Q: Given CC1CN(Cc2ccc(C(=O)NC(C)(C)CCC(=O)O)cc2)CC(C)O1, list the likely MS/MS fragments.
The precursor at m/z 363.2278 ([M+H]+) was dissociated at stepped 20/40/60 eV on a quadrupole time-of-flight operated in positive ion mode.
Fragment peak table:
strong (>30%): 106.0656 134.0604 248.1284 363.2286
medium (5-30%): 90.0468 118.0417 176.1072 232.1336 249.1600 250.1500
weak (<5%): 114.0917 230.1178
